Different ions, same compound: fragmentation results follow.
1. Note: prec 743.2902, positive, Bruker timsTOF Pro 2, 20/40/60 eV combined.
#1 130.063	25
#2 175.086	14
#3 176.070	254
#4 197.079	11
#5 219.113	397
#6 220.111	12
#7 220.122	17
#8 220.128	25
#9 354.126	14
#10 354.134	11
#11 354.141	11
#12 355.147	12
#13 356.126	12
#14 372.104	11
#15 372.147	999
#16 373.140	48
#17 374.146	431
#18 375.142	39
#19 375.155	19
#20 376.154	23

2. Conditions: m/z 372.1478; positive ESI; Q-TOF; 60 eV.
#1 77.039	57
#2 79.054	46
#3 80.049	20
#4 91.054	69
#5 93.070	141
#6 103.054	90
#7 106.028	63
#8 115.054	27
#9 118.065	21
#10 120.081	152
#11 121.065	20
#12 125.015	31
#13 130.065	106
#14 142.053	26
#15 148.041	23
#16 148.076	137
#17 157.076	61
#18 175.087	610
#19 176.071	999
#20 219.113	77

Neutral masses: 371.1415 from 743.2902 as [2M+H]+; 371.1405 from 372.1478 as [M+H]+.
Q: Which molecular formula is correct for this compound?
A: C20H22ClN3O2
Q: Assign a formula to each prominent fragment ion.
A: from the [2M+H]+ precursor, 372.147 C20H23ClN3O2+, 219.113 C12H15N2O2+, 176.070 C10H10NO2+
Q: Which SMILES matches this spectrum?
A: O=C(c1cc2c([nH]c1=O)CCCC2)N1CCNCC1c1cccc(Cl)c1
